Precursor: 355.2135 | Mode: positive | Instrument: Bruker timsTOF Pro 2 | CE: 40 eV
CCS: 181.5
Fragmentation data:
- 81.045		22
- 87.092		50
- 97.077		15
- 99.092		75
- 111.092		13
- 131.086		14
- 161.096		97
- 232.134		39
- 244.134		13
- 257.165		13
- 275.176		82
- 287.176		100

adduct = [M+H]+
formula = C20H26N4O2
fragments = 287.176 C17H23N2O2+; 275.176 C16H23N2O2+; 232.134 C14H18NO2+; 161.096 C11H13O+; 99.092 C5H11N2+; 97.077 C5H9N2+; 87.092 C4H11N2+; 81.045 C4H5N2+
smiles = O=C(COc1ccc2c(c1)CCCC2)N1CCN(Cc2ncc[nH]2)CC1
